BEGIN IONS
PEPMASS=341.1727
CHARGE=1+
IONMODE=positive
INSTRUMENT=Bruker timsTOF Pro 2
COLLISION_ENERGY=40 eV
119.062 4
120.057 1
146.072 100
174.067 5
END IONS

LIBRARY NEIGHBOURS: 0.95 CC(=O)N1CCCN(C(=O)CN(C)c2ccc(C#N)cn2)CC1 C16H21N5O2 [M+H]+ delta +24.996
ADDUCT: [M+H]+
FORMULA: C17H20N6O2
PRECURSOR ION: C17H21N6O2+
FRAGMENTS: 174.067 C9H8N3O+, 146.072 C8H8N3+, 119.062 C7H7N2+
SMILES: Cc1noc(C2CCN(C(=O)CN(C)c3ccc(C#N)cn3)CC2)n1
